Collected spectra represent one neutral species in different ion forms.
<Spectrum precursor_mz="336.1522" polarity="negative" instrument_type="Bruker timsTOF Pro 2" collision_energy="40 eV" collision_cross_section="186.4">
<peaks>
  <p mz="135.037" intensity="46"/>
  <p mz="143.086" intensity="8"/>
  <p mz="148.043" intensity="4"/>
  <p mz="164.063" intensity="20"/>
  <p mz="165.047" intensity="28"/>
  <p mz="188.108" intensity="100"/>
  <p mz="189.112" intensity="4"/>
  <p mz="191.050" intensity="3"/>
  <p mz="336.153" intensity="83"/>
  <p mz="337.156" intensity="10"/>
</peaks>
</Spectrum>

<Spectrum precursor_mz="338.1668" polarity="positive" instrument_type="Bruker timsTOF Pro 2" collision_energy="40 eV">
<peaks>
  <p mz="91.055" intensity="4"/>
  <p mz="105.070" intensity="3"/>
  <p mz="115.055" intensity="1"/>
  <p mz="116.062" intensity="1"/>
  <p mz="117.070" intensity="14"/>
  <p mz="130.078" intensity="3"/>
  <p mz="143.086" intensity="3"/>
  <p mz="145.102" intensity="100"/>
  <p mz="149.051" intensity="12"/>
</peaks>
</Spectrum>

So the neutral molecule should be 337.1595 from 336.1522 as [M-H]-, 337.1595 from 338.1668 as [M+H]+.
Which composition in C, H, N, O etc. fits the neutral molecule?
C20H20FN3O
Annotate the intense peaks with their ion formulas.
from the [M-H]- precursor, 188.108 C12H14NO-; 164.063 C8H7FN3-; 148.043 C8H5FN2-; 143.086 C11H11-; 135.037 C7H4FN2-
Propose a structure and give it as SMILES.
CC1(C(=O)NCc2nc3cc(F)ccc3[nH]2)CCc2ccccc2C1
